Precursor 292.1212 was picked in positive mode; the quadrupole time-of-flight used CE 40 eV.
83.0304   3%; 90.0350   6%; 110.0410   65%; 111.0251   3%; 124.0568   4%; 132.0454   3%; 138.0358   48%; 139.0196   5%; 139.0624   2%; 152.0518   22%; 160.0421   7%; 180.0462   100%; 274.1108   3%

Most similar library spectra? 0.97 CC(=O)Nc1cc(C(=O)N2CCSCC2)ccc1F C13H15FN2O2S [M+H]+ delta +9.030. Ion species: [M+H]+. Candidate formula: C13H14FN5O2. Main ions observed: 180.0462 C9H7FNO2+; 160.0421 C9H6NO2+; 152.0518 C8H7FNO+; 138.0358 C7H5FNO+; 110.0410 C6H5FN+. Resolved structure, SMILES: O=C(Nc1nc(C)nn1C)c1ccc(F)c(NC(C)=O)c1. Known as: N-(1,3-dimethyl-1H-1,2,4-triazol-5-yl)-3-acetamido-4-fluorobenzamide.
